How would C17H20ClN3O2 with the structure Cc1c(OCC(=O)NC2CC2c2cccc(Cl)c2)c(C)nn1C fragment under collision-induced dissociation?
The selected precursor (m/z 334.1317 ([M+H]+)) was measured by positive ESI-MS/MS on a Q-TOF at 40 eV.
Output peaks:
[127.0873, 100] "C6H11N2O+"; [139.0874, 50] "C7H11N2O+"; [125.0719, 42] "C6H9N2O+"; [97.0767, 27] "C5H9N2+"; [126.0792, 27] "C6H10N2O+"; [109.0766, 26] "C6H9N2+"; [115.0547, 22] "C9H7+"; [116.0624, 20] "C9H8+"; [139.0315, 14] "C8H8Cl+"; [151.0313, 14] "C9H8Cl+"; [132.0815, 9] "C9H10N+"; [125.0159, 7] "C7H6Cl+"; [111.0924, 6] "C6H11N2+"; [103.0550, 6] "C8H7+"; [166.0432, 6] "C9H9ClN+"
